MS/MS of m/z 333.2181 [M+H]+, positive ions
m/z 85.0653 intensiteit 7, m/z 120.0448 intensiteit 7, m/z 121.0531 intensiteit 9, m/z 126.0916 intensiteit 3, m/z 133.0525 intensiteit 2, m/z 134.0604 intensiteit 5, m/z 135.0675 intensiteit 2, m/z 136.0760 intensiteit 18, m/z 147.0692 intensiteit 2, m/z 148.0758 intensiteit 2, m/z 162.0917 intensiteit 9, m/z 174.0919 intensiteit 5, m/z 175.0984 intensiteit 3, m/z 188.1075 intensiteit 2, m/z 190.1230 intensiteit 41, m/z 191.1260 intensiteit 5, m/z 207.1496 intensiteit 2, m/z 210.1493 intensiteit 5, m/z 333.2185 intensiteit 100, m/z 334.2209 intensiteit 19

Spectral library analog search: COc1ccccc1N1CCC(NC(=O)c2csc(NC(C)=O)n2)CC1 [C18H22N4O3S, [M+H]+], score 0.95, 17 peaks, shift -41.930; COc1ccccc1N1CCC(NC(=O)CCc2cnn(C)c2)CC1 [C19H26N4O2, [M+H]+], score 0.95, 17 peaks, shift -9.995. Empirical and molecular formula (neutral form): C19H28N2O3. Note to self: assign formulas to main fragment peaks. 190.1230 C12H16NO+; 136.0760 C8H10NO+; 121.0531 C7H7NO+. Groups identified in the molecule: amide; methoxy; aniline nitrogen; benzene ring; piperidine. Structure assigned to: N-[1-(2-methoxyphenyl)piperidin-4-yl]-2-(oxan-2-yl)acetamide. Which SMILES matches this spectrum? COc1ccccc1N1CCC(NC(=O)CC2CCCCO2)CC1. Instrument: Bruker timsTOF Pro 2. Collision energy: 20/40/60 eV combined. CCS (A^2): 183.4.
